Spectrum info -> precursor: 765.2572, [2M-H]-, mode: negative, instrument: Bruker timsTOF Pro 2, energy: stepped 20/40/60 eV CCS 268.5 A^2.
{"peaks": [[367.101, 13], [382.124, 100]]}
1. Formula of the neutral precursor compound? C17H22FN3O4S
